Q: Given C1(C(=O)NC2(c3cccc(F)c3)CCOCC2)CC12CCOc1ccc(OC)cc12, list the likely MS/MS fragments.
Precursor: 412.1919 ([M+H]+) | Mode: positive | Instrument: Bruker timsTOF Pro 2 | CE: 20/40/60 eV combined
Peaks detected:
**tall** 189.0919,217.0866,234.1129 [C13H16NO3+]
**medium** 109.0454 [C7H6F+],149.0771 [C10H10F+],161.0605,174.0686,179.0877 [C11H12FO+]
Collision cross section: 187.5
